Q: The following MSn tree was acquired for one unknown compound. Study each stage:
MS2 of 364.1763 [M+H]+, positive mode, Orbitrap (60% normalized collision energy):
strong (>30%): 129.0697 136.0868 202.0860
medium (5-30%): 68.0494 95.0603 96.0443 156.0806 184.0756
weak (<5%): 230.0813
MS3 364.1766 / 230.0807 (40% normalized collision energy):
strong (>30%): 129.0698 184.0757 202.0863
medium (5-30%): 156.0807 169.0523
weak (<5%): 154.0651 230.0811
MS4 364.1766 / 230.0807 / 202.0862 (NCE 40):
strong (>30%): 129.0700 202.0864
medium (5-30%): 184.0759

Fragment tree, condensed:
C20H22N5O2+, minus C9H12N gives C11H10N4O2+, minus CO gives C10H10N4O+
Question: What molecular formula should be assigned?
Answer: C20H21N5O2
Question: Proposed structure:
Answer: Cc1cccc(Oc2ccc(C(=O)NC3CCc4nnc(C)n4C3)nc2)c1
